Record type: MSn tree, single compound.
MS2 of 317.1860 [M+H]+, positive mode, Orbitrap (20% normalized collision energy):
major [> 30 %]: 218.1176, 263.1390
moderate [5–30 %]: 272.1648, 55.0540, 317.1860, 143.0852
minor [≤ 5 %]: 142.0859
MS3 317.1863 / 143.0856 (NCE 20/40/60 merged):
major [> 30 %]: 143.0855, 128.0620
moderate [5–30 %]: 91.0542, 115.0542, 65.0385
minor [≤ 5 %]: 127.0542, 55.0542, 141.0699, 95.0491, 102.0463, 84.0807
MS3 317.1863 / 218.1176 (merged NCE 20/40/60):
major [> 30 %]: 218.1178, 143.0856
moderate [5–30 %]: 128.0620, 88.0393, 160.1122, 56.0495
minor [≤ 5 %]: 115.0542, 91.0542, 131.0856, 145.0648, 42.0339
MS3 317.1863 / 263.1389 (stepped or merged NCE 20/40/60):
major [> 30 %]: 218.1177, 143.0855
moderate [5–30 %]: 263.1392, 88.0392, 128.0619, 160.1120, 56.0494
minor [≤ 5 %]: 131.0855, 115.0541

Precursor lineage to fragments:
C18H25N2O3+, minus C7H14N2O3 gives C11H11+
C18H25N2O3+, minus C5H9NO gives C13H16NO2+
C18H25N2O3+, minus C4H6 gives C14H19N2O3+
What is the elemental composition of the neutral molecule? C18H24N2O3. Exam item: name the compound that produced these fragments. 1-[2-(cyclopropylmethoxy)acetyl]-4-phenylpiperidine-4-carboxamide. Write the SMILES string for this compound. NC(=O)C1(c2ccccc2)CCN(C(=O)COCC2CC2)CC1.
